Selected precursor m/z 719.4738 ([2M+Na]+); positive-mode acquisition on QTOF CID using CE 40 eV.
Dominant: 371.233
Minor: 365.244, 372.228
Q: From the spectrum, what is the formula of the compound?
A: C20H32N2O3
